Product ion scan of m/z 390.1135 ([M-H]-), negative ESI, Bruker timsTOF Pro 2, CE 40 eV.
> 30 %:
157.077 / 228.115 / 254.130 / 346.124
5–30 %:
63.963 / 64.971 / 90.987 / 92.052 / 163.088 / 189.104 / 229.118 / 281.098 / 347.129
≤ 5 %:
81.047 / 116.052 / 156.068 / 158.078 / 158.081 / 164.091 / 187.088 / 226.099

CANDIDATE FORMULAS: C18H21N3O5S (+1.5 ppm), C15H19F6NO4 (-2.7 ppm), C10H20ClF2N7O5 (+6.5 ppm), C21H23F2NS2 (-8.2 ppm), C14H31ClNO3PS2 (+9.3 ppm); 133 CHNOPSFCl formulas within 10 ppm
FORMULA: C18H21N3O5S
FRAGMENTS: 346.124 C17H20N3O3S-, 254.130 C15H16N3O-, 228.115 C13H14N3O-, 157.077 C10H9N2-, 90.987 C2H3O2S-
NEUTRAL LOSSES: CO2 (carbon dioxide) to 346.124
GROUPS: carboxylic acid, amide, sulfone, benzene ring, pyrazole
SMILES: c1cc(C(=O)N(CC)C2CCS(=O)(=O)C2)ccc1-n1ncc(C(=O)O)c1C
